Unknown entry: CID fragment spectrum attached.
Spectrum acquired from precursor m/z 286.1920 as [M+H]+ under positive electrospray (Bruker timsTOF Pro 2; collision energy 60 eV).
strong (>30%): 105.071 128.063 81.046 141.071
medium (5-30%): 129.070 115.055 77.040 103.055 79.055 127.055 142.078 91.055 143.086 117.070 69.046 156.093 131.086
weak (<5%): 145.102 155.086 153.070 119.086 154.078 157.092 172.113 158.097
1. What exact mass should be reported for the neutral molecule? 285.1841
2. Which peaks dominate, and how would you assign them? 128.063 C10H8+, 105.071 C8H9+, 81.046 C4H5N2+
3. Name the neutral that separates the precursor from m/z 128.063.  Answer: C7H16N3O
4. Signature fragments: 77.040 = phenyl
5. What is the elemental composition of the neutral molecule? C17H23N3O
6. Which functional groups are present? secondary amine, benzene ring, imidazole
7. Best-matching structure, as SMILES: Cc1ccccc1C1(CNCc2ncc[nH]2)CCOCC1
